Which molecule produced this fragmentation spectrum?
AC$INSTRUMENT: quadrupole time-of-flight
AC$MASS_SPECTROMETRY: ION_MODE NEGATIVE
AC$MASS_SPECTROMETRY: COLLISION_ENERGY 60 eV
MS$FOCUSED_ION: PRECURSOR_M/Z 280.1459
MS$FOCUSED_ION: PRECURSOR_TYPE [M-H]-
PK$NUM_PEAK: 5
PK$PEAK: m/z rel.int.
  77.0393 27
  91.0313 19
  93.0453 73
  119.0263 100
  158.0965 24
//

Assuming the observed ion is [M-H]-, M is 280.1459 + 1.0073 = 281.1532 Da.
15 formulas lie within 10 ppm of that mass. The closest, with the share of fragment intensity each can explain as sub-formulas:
C17H19N3O +1.3 ppm, 100%
C14H20FN3O2 -2.8 ppm, 100%
C15H24NO2P -4.6 ppm, 70%
C7H20FN9S -5.2 ppm, 92%
C16H24ClNO -5.2 ppm, 70%
Parsimony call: C17H19N3O (+1.3 ppm, RDBE 10) beats C14H20FN3O2, which covers the fragments equally but needs more heteroatom kinds.
Interpretation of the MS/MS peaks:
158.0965 C11H12N-, loss of C6H6N2O
119.0263 C6H3N2O-, loss of C11H15N
93.0453 C5H5N2-, loss of C12H13NO
91.0313 C5H3N2-, loss of C12H15NO
77.0393 C6H5-, loss of C11H13N3O
Fragments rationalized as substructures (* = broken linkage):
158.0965 *N1CCC(c2ccccc2)CC1
119.0263 *C(=O)Nc1cccnc1
93.0453 *Nc1cccnc1
91.0313 *Nc1cccnc1
It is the C17H19N3O compound drawn as O=C(Nc1cccnc1)N1CCC(c2ccccc2)CC1.
